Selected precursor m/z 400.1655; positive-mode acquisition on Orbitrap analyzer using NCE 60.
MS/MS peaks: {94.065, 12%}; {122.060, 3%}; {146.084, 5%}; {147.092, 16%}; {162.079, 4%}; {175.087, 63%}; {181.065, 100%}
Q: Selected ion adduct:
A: [M+H]+
Q: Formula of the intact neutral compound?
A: C24H21N3O3
Q: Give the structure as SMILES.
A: Cn1cc(-c2ccco2)nc1CCNC(=O)C1c2ccccc2Oc2ccccc21
